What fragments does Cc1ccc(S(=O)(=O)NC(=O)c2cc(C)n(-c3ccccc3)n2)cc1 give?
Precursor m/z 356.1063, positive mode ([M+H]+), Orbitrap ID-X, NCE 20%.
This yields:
High: m/z 203.082
Mid: m/z 185.071 [C11H9N2O+]; 184.087 [C11H10N3+]
